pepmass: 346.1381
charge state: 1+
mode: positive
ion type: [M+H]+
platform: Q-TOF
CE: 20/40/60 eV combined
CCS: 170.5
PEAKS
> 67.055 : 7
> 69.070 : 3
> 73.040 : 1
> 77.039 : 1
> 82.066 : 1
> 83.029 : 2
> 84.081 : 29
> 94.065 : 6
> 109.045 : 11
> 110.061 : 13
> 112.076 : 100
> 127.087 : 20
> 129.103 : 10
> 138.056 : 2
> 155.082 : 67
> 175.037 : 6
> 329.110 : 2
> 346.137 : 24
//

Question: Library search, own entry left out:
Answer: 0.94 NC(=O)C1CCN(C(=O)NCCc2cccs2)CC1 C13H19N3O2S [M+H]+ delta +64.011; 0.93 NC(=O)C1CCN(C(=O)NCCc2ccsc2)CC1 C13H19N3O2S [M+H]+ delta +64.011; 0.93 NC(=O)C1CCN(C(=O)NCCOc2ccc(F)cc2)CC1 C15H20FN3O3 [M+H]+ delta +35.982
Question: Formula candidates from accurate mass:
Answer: C15H18F3N3O3 (+2.3 ppm), C19H21FNO2P (+4.1 ppm), C15H21F2N3O2S (-4.1 ppm), C18H15N7O (-8.6 ppm), C21H16FN3O (+8.9 ppm); 66 CHNOPSFCl formulas within 10 ppm
Question: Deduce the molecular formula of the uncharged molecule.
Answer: C15H18F3N3O3
Question: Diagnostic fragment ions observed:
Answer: 84.081 = tetrahydropyridinium (piperidine type)
Question: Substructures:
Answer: amide, urea, benzene ring, piperidine, trifluoromethyl
Question: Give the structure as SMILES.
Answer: NC(=O)C1CCN(C(=O)NCc2ccccc2OC(F)(F)F)CC1
